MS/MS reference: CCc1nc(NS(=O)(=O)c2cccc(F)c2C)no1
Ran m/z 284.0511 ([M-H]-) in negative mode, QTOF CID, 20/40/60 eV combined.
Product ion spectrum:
5–30 % at m/z 89.039 [C7H5-] 284.050 [C11H11FN3O3S-] 213.013.
> 30 % at m/z 173.007 [C7H6FO2S-] 109.045 [C7H6F-].
